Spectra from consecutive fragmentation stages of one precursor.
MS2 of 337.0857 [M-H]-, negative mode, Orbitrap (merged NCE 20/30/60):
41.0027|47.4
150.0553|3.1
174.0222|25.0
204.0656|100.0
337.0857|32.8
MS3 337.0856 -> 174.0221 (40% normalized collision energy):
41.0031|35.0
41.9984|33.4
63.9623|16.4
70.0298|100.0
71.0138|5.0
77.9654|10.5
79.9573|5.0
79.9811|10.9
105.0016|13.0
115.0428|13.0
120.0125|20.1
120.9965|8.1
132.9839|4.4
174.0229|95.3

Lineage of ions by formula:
C15H17N2O5S- -(C9H9NO2)-> C6H8NO3S-
Based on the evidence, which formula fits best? C15H18N2O5S. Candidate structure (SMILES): COC(=O)c1ccc(NC(=O)C2CN(S(=O)(=O)C3CC3)C2)cc1.
